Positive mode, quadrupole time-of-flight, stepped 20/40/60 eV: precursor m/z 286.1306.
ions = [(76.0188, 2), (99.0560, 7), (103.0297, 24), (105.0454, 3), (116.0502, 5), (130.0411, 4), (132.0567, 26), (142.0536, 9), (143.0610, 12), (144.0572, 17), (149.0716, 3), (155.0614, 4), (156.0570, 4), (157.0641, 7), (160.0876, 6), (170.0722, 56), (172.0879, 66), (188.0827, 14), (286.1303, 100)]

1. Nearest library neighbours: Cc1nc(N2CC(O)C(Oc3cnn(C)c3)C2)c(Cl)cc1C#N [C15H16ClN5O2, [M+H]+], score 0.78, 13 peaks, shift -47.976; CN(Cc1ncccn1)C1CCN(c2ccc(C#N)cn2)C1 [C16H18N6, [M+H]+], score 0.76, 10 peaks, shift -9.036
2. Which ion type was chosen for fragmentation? [M+H]+
3. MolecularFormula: C14H15N5O2
4. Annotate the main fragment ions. 172.0879 C10H10N3+; 170.0722 C10H8N3+; 144.0572 C8H6N3+; 132.0567 C7H6N3+; 103.0297 C6H3N2+
5. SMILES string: c1nc(N2CC(O)C(Oc3cnn(C)c3)C2)ccc1C#N
